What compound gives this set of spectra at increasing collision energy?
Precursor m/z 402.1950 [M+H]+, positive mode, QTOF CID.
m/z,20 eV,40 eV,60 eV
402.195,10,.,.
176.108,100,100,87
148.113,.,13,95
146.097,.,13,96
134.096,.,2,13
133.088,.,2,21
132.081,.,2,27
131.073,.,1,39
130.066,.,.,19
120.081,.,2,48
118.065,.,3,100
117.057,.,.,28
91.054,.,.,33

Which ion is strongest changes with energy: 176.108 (C11H14NO+) at the low end, 118.065 (C8H8N+) at the high end.
{"fragments": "176.108 C11H14NO+; 148.113 C10H14N+; 146.097 C10H12N+; 134.096 C9H12N+; 133.088 C9H11N+; 132.081 C9H10N+; 131.073 C9H9N+; 130.066 C9H8N+", "formula": "C22H28ClN3O2", "smiles": "CN(CCC(=O)NCc1ccccc1Cl)Cc1ccccc1N1CCOCC1"}
